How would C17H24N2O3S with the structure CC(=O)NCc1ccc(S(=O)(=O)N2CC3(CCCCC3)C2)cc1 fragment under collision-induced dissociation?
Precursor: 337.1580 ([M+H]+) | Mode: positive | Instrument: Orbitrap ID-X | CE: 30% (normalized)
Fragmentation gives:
<peaks>
[67.0541,19] C5H7+
[81.0698,3] C6H9+
[106.0650,16] C7H8N+
[107.0491,6]
[109.1011,25] C8H13+
[122.0599,4]
[124.1120,6] C8H14N+
[125.1200,4] C8H15N+
[148.0756,63] C9H10NO+
[164.0706,48]
[176.0821,4]
[214.1593,20]
[229.0640,2] C9H13N2O3S+
[230.0484,100]
[241.0644,22] C10H13N2O3S+
[337.1584,7] C17H25N2O3S+
</peaks>
